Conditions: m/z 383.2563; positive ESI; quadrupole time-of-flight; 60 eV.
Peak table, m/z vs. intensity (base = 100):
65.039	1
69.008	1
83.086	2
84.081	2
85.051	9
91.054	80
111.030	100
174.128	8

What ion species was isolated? [M+H]+
What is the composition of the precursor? C21H31N6O+
Top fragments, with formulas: 174.128 C12H16N+, 111.030 C3H3N4O+, 91.054 C7H7+, 85.051 C2H5N4+
Deduce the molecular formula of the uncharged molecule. C21H30N6O
Please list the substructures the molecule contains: tertiary amine, urea, benzene ring, pyrrolidine
Any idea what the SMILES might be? C1CCCCC1n1cnc(NC(=O)NCC2CCCN2Cc2ccccc2)n1
